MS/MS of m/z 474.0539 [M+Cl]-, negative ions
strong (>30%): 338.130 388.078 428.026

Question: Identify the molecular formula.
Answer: C19H19F2N3O3S2
Question: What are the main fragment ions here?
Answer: 388.078 C18H18N3O3S2-
Question: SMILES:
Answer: Cc1nn(CCNC(=O)c2ccccc2S(=O)(=O)C(F)F)c(C)c1-c1ccsc1
Question: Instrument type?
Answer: Orbitrap ID-X
Question: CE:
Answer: 15% (normalized)
